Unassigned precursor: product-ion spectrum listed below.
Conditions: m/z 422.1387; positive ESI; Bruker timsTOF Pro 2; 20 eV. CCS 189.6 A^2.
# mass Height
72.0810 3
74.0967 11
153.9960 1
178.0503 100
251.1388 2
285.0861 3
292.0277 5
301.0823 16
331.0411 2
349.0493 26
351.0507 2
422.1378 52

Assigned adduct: [M+H]+. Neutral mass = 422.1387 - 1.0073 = 421.1314 Da.
179 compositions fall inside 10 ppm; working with C19H23N3O6S (+1.6 ppm; RDBE 10).
Main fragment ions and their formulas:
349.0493 C15H13N2O6S+, loss of diethylamine (C4H11N)
292.0277 C13H10NO5S+, loss of C6H14N2O
178.0503 C9H8NO3+, loss of C10H16N2O3S
74.0967 C4H12N+, loss of C15H12N2O6S
72.0810 C4H10N+, loss of C15H14N2O6S
Annotated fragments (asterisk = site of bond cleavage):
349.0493 *S(=O)(=O)c1ccc(O)c(NC(=O)c2cccc(OCC(N)=O)c2)c1
292.0277 *Oc1cccc(C(=O)Nc2cc(S(*)(=O)=O)ccc2O)c1
178.0503 *C(=O)c1cccc(OCC(N)=O)c1
74.0967 *N(CC)CC
Our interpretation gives 3-(carbamoylmethoxy)-N-[5-(diethylsulfamoyl)-2-hydroxyphenyl]benzamide (C19H23N3O6S): CCN(CC)S(=O)(=O)c1ccc(O)c(NC(=O)c2cccc(OCC(N)=O)c2)c1
